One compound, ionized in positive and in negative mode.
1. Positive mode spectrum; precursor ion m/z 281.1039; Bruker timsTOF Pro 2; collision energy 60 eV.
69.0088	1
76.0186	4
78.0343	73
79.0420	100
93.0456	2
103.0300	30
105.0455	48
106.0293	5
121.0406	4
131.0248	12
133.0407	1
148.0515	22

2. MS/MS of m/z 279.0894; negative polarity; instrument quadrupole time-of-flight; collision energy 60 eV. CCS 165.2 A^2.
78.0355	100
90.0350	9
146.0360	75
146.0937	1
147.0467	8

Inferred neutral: 280.0966 from 281.1039 as [M+H]+; 280.0967 from 279.0894 as [M-H]-
Formula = C15H12N4O2
Fragments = from the [M+H]+ precursor, 106.0293 C6H4NO+; 105.0455 C6H5N2+; 103.0300 C6H3N2+; 79.0420 C5H5N+; 78.0343 C5H4N+
Smiles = Cc1ccc(-c2nonc2NC(=O)c2cccnc2)cc1
